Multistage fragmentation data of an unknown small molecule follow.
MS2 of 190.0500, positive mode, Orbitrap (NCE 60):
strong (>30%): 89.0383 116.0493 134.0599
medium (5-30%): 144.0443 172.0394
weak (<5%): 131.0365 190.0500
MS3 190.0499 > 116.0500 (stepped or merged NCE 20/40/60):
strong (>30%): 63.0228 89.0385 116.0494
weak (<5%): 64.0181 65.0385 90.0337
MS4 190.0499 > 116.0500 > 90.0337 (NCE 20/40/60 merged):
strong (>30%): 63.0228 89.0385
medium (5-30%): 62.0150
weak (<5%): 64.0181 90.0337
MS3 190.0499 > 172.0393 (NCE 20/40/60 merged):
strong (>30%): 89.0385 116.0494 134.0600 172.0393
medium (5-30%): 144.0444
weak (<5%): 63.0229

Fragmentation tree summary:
C10H8NO3+ -(C2H2O3)-> C8H6N+ -(C2H2)-> C6H4N+
C10H8NO3+ -(H2O)-> C10H6NO2+
Q: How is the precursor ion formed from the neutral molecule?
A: [M+H]+
Q: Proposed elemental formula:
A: C10H7NO3
Q: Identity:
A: 8-hydroxyquinoline-7-carboxylic acid
Q: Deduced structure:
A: O=C(O)c1ccc2cccnc2c1O
